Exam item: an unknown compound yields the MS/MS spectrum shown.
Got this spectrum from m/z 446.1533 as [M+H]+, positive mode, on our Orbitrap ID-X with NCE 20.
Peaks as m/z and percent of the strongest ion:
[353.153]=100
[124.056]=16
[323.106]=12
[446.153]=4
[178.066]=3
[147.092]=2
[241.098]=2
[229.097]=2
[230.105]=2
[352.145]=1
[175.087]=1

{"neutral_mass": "445.1472", "precursor_ion": "C22H25FN3O4S+", "fragments": "323.106 C15H19N2O4S+, 124.056 C7H7FN+", "formula": "C22H24FN3O4S", "rdbe": "12", "groups": "amide; lactam; aniline nitrogen; sulfonamide; benzene ring; aryl fluoride", "smiles": "CCS(=O)(=O)N1CCCc2cc(NC(=O)C3CC(=O)N(c4ccc(F)cc4)C3)ccc21"}
